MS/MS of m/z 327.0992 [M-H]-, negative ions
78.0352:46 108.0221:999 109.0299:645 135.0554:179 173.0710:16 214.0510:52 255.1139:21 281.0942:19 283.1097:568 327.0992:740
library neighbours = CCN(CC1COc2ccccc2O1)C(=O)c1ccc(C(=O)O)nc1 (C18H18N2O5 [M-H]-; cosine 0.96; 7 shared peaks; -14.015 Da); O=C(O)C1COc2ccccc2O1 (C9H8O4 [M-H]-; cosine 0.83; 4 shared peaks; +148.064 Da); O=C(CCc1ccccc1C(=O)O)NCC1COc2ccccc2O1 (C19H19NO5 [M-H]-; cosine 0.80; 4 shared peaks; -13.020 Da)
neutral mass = 328.1059
formula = C17H16N2O5
precursor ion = C17H15N2O5-
rdbe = 11
groups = carboxylic acid, amide, benzene ring, pyridine
smiles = c1nc(C(=O)O)ccc1C(=O)N(C)CC1COc2ccccc2O1
instrument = Bruker timsTOF Pro 2
collision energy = 20/40/60 eV combined
ccs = 190.3
